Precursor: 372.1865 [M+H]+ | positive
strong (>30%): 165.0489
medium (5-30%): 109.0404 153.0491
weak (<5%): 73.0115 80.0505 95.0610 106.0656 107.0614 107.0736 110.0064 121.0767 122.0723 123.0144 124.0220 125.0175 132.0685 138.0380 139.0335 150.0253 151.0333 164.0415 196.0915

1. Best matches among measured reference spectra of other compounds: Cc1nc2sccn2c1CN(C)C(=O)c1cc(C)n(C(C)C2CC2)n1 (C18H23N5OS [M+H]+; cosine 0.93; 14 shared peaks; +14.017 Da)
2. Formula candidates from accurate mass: C19H25N5OS (+3.3 ppm), C16H29N5OS2 (-5.7 ppm), C8H22F5N9O2 (-6.6 ppm); 57 CHNOPSFCl formulas within 10 ppm
3. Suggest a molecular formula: C19H25N5OS
4. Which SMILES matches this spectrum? Cc1cn2c(CN(C)C(=O)c3cc(C)n(C(C)C4CC4)n3)c(C)nc2s1
5. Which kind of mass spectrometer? Bruker timsTOF Pro 2
6. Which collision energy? 60 eV
